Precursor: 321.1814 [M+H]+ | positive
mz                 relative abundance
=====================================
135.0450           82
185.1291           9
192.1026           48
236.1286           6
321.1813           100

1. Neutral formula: C17H24N2O4
2. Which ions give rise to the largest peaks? 192.1026 C11H14NO2+, 185.1291 C9H17N2O2+, 135.0450 C8H7O2+
3. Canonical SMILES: CCN(CC(=O)NCC1CCCO1)Cc1cccc2c1OCO2
4. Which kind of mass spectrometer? Bruker timsTOF Pro 2
5. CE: 20 eV
6. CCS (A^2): 176.0
